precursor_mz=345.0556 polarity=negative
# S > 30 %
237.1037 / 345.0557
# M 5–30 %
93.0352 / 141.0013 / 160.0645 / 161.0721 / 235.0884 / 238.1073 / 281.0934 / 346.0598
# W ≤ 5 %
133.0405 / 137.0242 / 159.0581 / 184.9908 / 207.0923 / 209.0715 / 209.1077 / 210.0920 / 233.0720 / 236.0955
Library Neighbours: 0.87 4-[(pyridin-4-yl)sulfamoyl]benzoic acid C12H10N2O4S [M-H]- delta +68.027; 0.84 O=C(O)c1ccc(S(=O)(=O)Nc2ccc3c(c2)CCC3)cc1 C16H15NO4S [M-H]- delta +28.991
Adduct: [M-H]-
Neutral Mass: 346.0623
Formula: C16H14N2O5S
Fragments: 161.0721 C9H9N2O-, 160.0645 C9H8N2O-, 141.0013 C6H5O2S-, 93.0352 C6H5O-
Smiles: O=C1CCc2cc(NS(=O)(=O)c3ccc(C(=O)O)cc3)ccc2N1
Instrument: Bruker timsTOF Pro 2
Collision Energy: 20/40/60 eV combined
Ccs: 181.0
